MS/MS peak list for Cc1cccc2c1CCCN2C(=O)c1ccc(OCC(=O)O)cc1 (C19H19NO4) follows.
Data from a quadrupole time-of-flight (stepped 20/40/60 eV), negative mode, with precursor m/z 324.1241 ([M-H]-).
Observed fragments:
strong (>30%): 266.120
medium (5-30%): 92.027 146.098
weak (<5%): 120.021 121.029 142.067 144.082
CCS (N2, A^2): 187.1
